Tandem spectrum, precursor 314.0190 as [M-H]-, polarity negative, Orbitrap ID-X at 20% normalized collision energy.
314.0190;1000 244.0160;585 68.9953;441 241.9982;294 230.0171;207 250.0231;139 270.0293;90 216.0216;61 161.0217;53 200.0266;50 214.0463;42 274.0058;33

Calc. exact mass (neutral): 315.0274. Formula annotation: C14H9ClF3NO2. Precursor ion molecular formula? C14H8ClF3NO2-. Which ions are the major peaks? 250.0231 C13H7ClF2N-, 244.0160 C13H7ClNO2-, 241.9982 C11H4ClF3N-, 230.0171 C13H6ClFN-, 68.9953 CF3-. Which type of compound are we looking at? Benzoxazines. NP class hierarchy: Alkaloids; Tryptophan alkaloids. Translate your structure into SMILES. O=C1Nc2ccc(Cl)cc2C(C#CC2CC2)(C(F)(F)F)O1. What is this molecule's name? efavirenz. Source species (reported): Stachybotrys chartarum.
